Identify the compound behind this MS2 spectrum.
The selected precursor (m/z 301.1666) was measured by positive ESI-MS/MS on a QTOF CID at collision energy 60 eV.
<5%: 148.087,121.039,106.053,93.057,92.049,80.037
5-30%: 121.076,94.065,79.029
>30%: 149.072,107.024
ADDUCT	[M+H]+
FORMULA	C16H20N4O2
SMILES	c1ncccc1CC(CO)NC(=O)c1cn2c(n1)CCCC2
